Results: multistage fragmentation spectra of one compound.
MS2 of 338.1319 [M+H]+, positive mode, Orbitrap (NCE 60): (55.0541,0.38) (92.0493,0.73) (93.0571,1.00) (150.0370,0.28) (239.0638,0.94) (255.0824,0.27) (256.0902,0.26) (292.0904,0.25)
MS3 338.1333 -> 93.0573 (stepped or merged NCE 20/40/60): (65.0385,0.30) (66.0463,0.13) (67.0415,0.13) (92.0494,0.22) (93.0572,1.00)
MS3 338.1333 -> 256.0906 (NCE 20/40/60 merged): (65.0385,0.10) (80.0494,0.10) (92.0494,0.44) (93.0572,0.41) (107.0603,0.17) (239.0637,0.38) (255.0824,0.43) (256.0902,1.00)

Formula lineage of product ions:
C19H20N3OS+ -(C13H13N2OS)-> C6H7N+
C19H20N3OS+ -(C5H6O)-> C14H14N3S+
Formula: C19H19N3OS
Proposed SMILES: Cc1cccc2sc(N(Cc3cccnc3)C(=O)C3CCC3)nc12
